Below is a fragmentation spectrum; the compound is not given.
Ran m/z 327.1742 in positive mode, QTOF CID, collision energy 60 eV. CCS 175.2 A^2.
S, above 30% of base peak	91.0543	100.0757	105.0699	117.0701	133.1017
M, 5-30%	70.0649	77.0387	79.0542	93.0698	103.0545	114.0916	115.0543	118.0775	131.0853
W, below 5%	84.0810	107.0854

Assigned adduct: [M+H]+. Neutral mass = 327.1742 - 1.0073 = 326.1669 Da.
Elemental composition C16H26N2O3S (+1.6 ppm, RDBE 5), picked from 38 formulas within 10 ppm.
Annotated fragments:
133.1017 C10H13+, loss of C6H14N2O3S
118.0775 C9H10+, loss of C7H17N2O3S
117.0701 C9H9+, loss of C7H18N2O3S
115.0543 C9H7+, loss of C7H20N2O3S
100.0757 C5H10NO+, loss of C11H17NO2S; methylene-morpholinium
Q: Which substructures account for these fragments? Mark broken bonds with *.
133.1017 *c1c(C)c(C)cc(C)c1C
100.0757 *CN1CCOCC1
Result: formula C16H26N2O3S, SMILES Cc1cc(C)c(C)c(S(=O)(=O)NCCN2CCOCC2)c1C
